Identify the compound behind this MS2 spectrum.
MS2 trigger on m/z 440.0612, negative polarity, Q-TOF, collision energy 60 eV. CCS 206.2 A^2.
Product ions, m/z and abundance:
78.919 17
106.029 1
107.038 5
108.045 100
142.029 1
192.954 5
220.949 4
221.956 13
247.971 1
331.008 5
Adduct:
[M-H]-
Formula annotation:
C21H20BrN3O3
Q: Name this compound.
8-bromo-4-{4-[(5-methylpyridin-2-yl)oxy]piperidine-1-carbonyl}quinolin-3-ol
Enter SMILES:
Cc1ccc(OC2CCN(C(=O)c3c(O)cnc4c(Br)cccc34)CC2)nc1
